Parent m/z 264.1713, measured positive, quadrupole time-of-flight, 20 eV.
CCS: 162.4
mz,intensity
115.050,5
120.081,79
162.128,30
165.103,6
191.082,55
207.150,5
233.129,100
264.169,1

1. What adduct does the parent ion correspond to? [M+H]+
2. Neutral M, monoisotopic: 263.1634
3. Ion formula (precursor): C14H22N3O2+
4. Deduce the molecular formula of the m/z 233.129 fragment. C13H17N2O2+
5. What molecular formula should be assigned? C14H21N3O2
6. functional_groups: amide; aniline nitrogen; urea; benzene ring
7. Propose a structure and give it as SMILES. CNC(=O)NC(=O)CN(c1ccccc1C)C(C)C
